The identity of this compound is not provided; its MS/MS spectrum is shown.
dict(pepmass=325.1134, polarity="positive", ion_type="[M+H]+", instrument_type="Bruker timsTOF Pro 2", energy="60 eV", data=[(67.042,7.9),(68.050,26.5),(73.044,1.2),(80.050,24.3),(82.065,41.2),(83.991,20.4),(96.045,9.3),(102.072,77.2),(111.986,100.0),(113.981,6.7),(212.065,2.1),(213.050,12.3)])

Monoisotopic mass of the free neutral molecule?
324.1056
PRECURSOR_FORMULA:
C14H18FN4O2S+
Dominant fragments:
111.986 C4H2NOS+; 102.072 C5H9FN+; 82.065 C5H8N+
Which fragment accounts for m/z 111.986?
C4H2NOS+
What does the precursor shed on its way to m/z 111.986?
C10H16FN3O
Which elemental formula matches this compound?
C14H17FN4O2S
Calculate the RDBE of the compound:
8
Substructures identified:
amide, tertiary amine, pyrrolidine
Which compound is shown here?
N-{[(2S,4S)-4-fluoro-1-[(5-methyl-1,2-oxazol-4-yl)methyl]pyrrolidin-2-yl]methyl}-1,2-thiazole-3-carboxamide
Resolved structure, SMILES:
Cc1oncc1CN1CC(F)CC1CNC(=O)c1ccsn1
